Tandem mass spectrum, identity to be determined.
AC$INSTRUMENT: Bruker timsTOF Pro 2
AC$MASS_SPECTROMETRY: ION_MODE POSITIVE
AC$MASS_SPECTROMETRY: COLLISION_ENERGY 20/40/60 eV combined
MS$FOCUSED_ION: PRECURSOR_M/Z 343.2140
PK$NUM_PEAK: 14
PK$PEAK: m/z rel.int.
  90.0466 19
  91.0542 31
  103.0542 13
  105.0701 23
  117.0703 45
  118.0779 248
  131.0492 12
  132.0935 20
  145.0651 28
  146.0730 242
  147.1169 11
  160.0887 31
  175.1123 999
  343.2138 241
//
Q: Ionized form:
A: [M+H]+
Q: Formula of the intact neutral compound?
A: C19H26N4O2
Q: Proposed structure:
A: n1c(C2CCN(C(=O)c3ccc(C(C)(C)CC)cc3)CC2)[nH][nH]c1=O
